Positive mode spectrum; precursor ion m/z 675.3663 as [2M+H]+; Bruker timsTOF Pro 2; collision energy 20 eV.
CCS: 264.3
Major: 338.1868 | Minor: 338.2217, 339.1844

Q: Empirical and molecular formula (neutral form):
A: C20H23N3O2
